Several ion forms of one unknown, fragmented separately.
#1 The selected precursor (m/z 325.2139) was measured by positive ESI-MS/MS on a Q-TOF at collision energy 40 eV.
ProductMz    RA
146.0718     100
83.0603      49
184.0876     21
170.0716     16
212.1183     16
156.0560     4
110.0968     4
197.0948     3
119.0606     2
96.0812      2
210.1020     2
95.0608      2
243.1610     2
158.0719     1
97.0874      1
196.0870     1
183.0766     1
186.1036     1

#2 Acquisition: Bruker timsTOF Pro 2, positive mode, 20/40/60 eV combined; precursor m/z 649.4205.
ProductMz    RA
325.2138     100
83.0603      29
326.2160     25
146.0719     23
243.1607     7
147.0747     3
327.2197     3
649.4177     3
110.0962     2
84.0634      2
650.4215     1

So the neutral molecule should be 324.2066 from 325.2139 as [M+H]+; 324.2066 from 649.4205 as [2M+H]+.
- Neutral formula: C18H24N6
- Base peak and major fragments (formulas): from the [M+H]+ precursor, 212.1183 C13H14N3+; 184.0876 C11H10N3+; 170.0716 C10H8N3+; 146.0718 C8H8N3+; 83.0603 C4H7N2+
- Enter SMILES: CN(CC1CCCN(C)C1c1cncn1C)c1ccc(C#N)nc1
